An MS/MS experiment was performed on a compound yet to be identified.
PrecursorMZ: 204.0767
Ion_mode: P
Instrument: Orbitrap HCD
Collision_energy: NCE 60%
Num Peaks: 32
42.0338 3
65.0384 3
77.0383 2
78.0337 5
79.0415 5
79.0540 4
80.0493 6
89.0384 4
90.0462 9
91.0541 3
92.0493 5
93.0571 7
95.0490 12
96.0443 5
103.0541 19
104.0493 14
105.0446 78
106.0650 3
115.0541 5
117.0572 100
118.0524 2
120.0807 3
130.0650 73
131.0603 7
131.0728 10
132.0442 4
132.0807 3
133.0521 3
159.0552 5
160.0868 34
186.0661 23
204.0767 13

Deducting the [M+H]+ adduct from the precursor gives 204.0767 - 1.0073 = 203.0694 Da.
Tolerance 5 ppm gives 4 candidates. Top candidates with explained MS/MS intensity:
C10H9N3O2 -0.3 ppm, 100%
C7H13ClF3N +2.8 ppm, 0%
C5H10ClN7 +4.0 ppm, 5%
C5H12F3N3S -4.8 ppm, 10%
Peak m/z 160.0868 is consistent with C9H10N3+, a subformula of C10H9N3O2 but not of C5H12F3N3S.
The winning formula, C10H9N3O2, shows a -0.3 ppm deviation and RDBE 8.
MS2 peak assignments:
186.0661 C10H8N3O+, loss of water (H2O)
160.0868 C9H10N3+, loss of carbon dioxide (CO2)
80.0493 C5H6N+, loss of C5H4N2O2
79.0415 C5H5N+, loss of C5H5N2O2
78.0337 C5H4N+, loss of C5H6N2O2
We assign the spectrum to 1-methyl-3-(pyridin-4-yl)-1H-pyrazole-4-carboxylic acid, formula C10H9N3O2, SMILES Cn1cc(C(=O)O)c(-c2ccncc2)n1.
